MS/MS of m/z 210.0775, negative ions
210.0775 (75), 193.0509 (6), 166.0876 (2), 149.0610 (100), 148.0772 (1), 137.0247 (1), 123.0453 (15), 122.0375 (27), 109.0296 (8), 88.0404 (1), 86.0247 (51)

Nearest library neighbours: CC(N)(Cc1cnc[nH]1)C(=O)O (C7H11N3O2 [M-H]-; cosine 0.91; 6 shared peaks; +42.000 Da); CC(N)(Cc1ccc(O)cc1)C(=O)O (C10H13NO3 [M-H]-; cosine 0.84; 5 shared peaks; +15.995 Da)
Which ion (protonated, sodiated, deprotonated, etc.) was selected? [M-H]-
Formula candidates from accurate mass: C10H13NO4 (+1.5 ppm), C8H15F2NOS (+2.5 ppm), C7H14FNO5 (-3.9 ppm), C11H9N5 (-4.8 ppm)
What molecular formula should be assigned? C10H13NO4
m/z 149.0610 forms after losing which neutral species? CH3NO2
Compound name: methyldopa
Annotation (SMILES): CC(N)(Cc1ccc(O)c(O)c1)C(=O)O
MS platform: Orbitrap ID-X
Which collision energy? 20% (normalized)
